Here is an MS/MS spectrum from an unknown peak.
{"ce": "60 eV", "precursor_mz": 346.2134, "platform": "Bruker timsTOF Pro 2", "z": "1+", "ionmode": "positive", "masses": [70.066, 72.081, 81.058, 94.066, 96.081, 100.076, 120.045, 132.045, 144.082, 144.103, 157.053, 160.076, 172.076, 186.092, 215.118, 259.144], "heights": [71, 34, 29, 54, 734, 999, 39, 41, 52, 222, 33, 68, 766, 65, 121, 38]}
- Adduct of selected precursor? [M+H]+
- Neutral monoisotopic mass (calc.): 345.2052
- Formula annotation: C19H27N3O3
- What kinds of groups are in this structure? alcohol; tertiary amine; benzene ring; piperidine; morpholine
- SMILES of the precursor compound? OC(CN1CCOCC1)CN1CCC(c2nc3ccccc3o2)CC1
- Identified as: 1-[4-(1,3-benzoxazol-2-yl)piperidin-1-yl]-3-(morpholin-4-yl)propan-2-ol
